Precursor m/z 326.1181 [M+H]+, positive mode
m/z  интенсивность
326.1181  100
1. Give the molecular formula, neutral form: C15H15N7S
2. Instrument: Orbitrap ID-X
3. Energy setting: NCE 15
